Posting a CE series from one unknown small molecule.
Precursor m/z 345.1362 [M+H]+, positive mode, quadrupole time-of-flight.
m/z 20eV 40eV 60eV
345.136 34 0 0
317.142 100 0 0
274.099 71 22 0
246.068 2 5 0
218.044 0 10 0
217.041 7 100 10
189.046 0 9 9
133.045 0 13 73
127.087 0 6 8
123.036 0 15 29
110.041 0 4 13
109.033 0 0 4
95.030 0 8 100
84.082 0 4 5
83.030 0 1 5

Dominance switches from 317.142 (C16H18FN4O2+) to 95.030 (C6H4F+) across the collision energy range.
Question: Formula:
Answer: C17H17FN4O3
Question: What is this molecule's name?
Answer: 4-[1-(4-fluorophenyl)-6-oxo-1,6-dihydropyridazine-3-carbonyl]-3-methyl-1,4-diazepan-2-one
Question: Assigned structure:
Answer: CC1C(=O)NCCCN1C(=O)c1ccc(=O)n(-c2ccc(F)cc2)n1
